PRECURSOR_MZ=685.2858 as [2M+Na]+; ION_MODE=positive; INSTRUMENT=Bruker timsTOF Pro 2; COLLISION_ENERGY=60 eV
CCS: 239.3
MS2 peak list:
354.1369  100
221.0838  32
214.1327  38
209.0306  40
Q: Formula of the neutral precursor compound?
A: C16H21N5OS
Q: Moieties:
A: tertiary amine, urea, pyridine, pyrrolidine, thiazole
Q: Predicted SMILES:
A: CN1CCC(CNC(=O)NCc2cscn2)C1c1cccnc1
